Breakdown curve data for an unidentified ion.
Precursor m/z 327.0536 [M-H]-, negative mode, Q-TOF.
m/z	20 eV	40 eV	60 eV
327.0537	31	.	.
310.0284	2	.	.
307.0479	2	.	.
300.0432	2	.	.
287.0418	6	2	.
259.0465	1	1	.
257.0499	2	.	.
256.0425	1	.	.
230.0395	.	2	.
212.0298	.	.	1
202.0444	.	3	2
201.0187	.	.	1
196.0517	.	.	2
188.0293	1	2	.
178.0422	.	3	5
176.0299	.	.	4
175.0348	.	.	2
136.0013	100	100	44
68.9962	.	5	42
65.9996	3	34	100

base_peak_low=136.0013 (C4HF3NO-); base_peak_high=65.9996 (C3NO-)
FRAGMENTS: 136.0013 C4HF3NO-; 68.9962 CF3-; 65.9996 C3NO-
FORMULA: C13H11F3N4OS
SMILES: Cc1sc2ncnc(NCc3cc(C(F)(F)F)on3)c2c1C
